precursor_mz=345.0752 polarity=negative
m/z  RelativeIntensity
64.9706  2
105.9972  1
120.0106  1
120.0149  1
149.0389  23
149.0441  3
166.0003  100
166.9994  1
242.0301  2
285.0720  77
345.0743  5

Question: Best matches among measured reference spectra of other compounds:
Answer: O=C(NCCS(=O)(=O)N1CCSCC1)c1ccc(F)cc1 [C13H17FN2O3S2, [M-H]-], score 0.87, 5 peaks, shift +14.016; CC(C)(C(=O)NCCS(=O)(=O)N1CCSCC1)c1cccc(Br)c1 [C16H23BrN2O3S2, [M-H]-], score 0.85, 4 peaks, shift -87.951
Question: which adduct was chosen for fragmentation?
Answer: [M-H]-
Question: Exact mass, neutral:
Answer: 346.0821
Question: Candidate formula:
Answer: C14H19FN2O3S2
Question: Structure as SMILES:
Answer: O=C(Cc1ccc(F)cc1)NCCS(=O)(=O)N1CCSCC1
Question: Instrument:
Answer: Bruker timsTOF Pro 2
Question: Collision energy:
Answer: 20 eV
Question: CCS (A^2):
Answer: 174.6
